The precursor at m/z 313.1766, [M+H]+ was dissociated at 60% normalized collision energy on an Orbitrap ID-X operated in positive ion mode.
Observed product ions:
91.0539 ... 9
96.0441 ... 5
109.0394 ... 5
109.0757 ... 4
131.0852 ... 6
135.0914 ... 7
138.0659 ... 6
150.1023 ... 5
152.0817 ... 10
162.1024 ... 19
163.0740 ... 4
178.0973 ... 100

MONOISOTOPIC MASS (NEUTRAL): 312.1699. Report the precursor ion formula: C16H21N6O+. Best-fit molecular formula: C16H20N6O. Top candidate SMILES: COc1ccnc(N2CCN(c3cc(C4CC4)ncn3)CC2)n1.
